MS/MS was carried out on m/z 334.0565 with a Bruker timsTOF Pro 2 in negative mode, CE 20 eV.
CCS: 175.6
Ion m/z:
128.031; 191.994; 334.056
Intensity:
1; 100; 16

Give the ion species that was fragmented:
[M-H]-
Possible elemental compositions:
C13H15F2NO5S (-0.4 ppm), C8H14Cl2F3N7 (-0.6 ppm), C8H16ClF2N5O3S (+2.2 ppm), C14H14N3O5P (-9.9 ppm); 87 CHNOPSFCl formulas within 10 ppm
Determine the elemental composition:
C13H15F2NO5S
2D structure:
c1(F)ccc(F)cc1S(=O)(=O)NC1(CC(=O)O)CCOCC1
